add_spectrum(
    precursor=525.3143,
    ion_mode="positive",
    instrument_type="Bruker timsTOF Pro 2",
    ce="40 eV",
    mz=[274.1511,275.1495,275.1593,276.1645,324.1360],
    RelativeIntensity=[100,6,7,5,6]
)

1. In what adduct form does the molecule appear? [2M+Na]+
2. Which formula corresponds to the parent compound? C13H21N3O2
3. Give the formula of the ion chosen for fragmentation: C26H42N6NaO4+
4. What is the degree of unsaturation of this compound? 5
